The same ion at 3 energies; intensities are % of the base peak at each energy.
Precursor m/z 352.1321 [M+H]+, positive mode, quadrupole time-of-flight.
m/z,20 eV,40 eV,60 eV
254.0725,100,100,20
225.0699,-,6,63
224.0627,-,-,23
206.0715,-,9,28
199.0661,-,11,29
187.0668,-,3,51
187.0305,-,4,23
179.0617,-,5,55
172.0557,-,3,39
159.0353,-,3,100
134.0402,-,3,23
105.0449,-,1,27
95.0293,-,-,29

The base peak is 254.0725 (C14H9FN3O+) when the collision energy is low and 159.0353 (C9H4FN2+) when it is high.
FRAGMENTS	254.0725 C14H9FN3O+; 224.0627 C13H7FN3+; 206.0715 C13H8N3+; 187.0305 C10H4FN2O+; 159.0353 C9H4FN2+; 95.0293 C6H4F+
FORMULA	C17H14FN7O
SMILES	O=C(NCc1c[nH]nn1)c1cnn(-c2ccccc2F)c1-n1cccc1
